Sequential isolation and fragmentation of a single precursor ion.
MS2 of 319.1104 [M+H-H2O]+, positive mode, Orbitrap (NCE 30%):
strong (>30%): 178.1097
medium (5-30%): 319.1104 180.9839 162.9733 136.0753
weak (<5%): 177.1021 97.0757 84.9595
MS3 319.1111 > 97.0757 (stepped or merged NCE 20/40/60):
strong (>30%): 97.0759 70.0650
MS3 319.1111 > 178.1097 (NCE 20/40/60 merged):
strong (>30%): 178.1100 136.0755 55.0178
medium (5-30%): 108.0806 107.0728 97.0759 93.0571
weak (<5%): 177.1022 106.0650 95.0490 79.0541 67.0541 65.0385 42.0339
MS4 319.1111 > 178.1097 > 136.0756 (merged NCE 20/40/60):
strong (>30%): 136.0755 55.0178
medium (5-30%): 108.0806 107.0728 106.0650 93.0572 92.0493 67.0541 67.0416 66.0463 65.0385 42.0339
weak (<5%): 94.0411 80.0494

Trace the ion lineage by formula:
C16H19N2O3S+ -(C11H10O3S)-> C5H9N2+
C16H19N2O3S+ -(C6H5O2S)-> C10H14N2O+ -(C2H4N)-> C8H10NO+
{"formula": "C16H20N2O4S", "smiles": "N1(S(=O)(=O)c2ccccc2)CCN(CC(O)c2ccco2)CC1"}
